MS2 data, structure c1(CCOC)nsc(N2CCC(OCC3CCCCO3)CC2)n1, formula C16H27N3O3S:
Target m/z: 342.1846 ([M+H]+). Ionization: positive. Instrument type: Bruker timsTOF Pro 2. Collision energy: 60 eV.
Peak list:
MZ	int [%]	Ion
80.0504	6.3	C5H6N+
82.0659	11.0	C5H8N+
86.0068	29.5
87.0020	25.6	C2H3N2S+
108.0690	12.3
109.0766	14.2
113.0177	25.9	C4H5N2S+
114.0381	24.3
140.0283	100.0	C5H6N3S+
141.0491	8.0
166.0444	11.3	C7H8N3S+
194.0755	8.8	C9H12N3S+
